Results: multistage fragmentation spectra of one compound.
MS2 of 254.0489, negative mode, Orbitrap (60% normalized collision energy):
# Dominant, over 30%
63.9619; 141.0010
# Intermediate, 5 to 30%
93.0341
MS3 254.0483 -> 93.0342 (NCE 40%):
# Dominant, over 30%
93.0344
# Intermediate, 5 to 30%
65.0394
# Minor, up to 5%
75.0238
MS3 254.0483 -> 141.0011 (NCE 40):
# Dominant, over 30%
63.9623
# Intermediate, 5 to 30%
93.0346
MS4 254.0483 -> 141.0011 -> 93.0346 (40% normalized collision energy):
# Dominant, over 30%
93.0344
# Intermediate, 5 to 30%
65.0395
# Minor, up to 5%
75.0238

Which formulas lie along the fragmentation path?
C11H12NO4S- -(C5H7NO2)-> C6H5O2S- -(OS)-> C6H5O-
{"adduct": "[M-H]-", "formula": "C11H13NO4S", "name": "(2R)-1-(benzenesulfonyl)pyrrolidine-2-carboxylic acid", "smiles": "O=C(O)C1CCCN1S(=O)(=O)c1ccccc1"}
